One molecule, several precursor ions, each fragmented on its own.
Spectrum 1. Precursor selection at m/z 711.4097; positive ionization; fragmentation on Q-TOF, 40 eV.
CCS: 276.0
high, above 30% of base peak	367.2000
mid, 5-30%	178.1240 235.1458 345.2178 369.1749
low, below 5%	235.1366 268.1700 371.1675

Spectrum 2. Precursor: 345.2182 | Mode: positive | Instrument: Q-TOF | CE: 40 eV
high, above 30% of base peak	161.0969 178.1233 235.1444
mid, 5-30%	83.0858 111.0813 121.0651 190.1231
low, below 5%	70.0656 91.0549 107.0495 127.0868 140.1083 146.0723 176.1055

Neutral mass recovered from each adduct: 344.2102 from 711.4097 as [2M+Na]+; 344.2109 from 345.2182 as [M+H]+.
Formula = C20H28N2O3
Fragments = from the [2M+Na]+ precursor, 367.2000 C20H28N2NaO3+; 178.1240 C11H16NO+
Smiles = C1CCC(CC(=O)NCC(=O)N2CCC(c3ccc(OC)cc3)C2)C1
